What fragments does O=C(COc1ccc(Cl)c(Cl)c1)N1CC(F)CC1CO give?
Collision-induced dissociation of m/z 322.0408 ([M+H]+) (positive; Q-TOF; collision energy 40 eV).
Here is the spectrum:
[143.075, 1.00]
[102.072, 0.76]
[174.972, 0.73]
[101.064, 0.60]
[130.067, 0.54]
[111.000, 0.49]
[132.082, 0.49]
[146.977, 0.42]
[144.961, 0.41]
[82.065, 0.32]
